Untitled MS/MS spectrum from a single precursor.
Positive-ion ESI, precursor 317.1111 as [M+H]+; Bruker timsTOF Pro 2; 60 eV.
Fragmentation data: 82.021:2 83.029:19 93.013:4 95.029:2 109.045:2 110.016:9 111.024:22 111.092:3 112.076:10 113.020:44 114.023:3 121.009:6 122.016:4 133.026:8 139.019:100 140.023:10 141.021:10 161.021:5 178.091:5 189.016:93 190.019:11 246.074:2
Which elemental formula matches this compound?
C14H15F3N2O3
Structure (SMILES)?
CN1CCN(C(=O)c2cc(OC(F)F)ccc2F)CCC1=O
